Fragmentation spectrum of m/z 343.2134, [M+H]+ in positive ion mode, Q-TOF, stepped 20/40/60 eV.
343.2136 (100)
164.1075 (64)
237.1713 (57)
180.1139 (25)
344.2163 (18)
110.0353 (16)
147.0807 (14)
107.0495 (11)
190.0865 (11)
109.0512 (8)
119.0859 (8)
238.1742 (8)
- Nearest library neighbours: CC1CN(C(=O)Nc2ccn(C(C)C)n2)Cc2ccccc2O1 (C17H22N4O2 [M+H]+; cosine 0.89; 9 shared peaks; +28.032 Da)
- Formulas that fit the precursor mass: C14H29F3N4S (-1.1 ppm), C10H28FN8O2P (+1.3 ppm), C19H26N4O2 (+1.6 ppm), C12H31FN6S2 (+7.5 ppm); 33 CHNOPSFCl formulas within 10 ppm
- Which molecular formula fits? C19H26N4O2
- Main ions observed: 237.1713 C12H21N4O+; 180.1139 C9H14N3O+; 164.1075 C10H14NO+
- What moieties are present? urea; benzene ring; pyrazole
- Proposed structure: CC(C)CCn1ccc(NC(=O)N2Cc3ccccc3OCC2C)n1
